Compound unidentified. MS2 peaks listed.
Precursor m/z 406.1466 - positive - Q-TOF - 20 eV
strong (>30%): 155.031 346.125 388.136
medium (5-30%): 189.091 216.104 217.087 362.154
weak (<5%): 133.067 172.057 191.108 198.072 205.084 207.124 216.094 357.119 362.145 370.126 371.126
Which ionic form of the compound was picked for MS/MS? [M+H]+. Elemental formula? C21H21F2NO5. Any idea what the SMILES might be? COc1cc2c(cc1OC)C(CC(=O)O)N(C(=O)c1cc(F)c(C)cc1F)CC2.
